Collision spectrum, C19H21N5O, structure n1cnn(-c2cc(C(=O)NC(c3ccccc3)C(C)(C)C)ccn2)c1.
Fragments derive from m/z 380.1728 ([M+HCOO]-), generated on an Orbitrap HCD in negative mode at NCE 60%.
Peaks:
over 30%: 68.025 [C2H2N3-]; 118.041. 5 to 30%: 44.998; 145.051 [C7H5N4-]; 277.096. up to 5%: 41.998 [CNO-].
